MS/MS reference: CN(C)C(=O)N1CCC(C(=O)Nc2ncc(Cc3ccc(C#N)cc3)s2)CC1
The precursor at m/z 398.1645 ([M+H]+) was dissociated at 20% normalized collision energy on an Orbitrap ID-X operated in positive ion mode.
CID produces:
major (above 30% of base peak): 112.0753 [C6H10NO+]. moderate (5-30%): 183.1125 [C9H15N2O2+]	353.1062 [C18H17N4O2S+]	398.1637 [C20H24N5O2S+]. minor (below 5%): 242.0385 [C12H8N3OS+]	309.1173 [C17H17N4S+].
